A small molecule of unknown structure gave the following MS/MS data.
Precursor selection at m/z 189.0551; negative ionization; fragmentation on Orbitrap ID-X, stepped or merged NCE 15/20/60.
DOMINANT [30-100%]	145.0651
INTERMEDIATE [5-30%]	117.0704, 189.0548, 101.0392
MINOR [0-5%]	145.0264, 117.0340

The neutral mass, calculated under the [M-H]- assumption, is 189.0551 + 1.0073 = 190.0624 Da.
Considering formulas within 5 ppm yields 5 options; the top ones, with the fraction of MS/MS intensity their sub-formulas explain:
C9H12F2S -2.1 ppm, 16%
C5H11N4O2P +2.2 ppm, 6%
C11H10O3 -3.3 ppm, 97%
C6H10F4O2 +3.6 ppm, 0%
m/z 145.0651 fits C10H9O- from C11H10O3 but has no sub-formula in C9H12F2S.
Going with C11H10O3 here - most fragments fit it, -3.3 ppm off, RDBE 7.
Fragments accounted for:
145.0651 C10H9O-, loss of carbon dioxide (CO2)
117.0704 C9H9-, loss of C2O3
101.0392 C8H5-, loss of C3H4O3
Fragment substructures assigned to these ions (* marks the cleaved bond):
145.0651 *c1oc2ccccc2c1CC
Solution: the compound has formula C11H10O3 and SMILES CCc1c(C(=O)O)oc2ccccc12.
